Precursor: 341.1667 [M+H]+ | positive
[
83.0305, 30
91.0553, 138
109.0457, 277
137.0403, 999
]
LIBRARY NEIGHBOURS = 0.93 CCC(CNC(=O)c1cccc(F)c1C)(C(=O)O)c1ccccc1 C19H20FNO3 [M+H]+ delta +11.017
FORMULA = C20H21FN2O2
DIAGNOSTIC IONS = 109.0457 = fluorobenzyl
GROUPS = amide; benzene ring; pyrrolidine; aryl fluoride
SMILES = Cc1ccc(C(=O)N2CCC(C(=O)NCc3ccccc3)C2)cc1F
INSTRUMENT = Bruker timsTOF Pro 2
COLLISION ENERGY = 40 eV
CCS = 185.2
